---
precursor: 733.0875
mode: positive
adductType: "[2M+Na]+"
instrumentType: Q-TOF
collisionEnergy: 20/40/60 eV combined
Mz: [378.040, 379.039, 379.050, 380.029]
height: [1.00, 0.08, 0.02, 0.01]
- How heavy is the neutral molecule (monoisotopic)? 355.0501
- Best-fit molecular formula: C13H13F4NO4S
- Molecular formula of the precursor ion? C26H26F8N2NaO8S2+
